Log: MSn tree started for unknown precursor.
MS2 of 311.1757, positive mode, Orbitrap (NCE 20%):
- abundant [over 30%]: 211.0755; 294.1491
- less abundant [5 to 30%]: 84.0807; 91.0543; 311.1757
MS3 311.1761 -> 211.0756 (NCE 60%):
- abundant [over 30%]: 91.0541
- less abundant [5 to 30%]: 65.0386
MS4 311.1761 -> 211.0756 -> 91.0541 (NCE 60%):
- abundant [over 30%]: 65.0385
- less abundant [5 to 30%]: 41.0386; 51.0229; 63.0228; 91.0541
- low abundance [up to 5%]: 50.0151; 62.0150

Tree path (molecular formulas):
C19H23N2O2+ -(C5H12N2)-> C14H11O2+ -(C7H4O2)-> C7H7+
1. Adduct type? [M+H]+
2. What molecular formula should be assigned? C19H22N2O2
3. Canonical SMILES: NC1(CNC(=O)c2ccc(OCc3ccccc3)cc2)CCC1
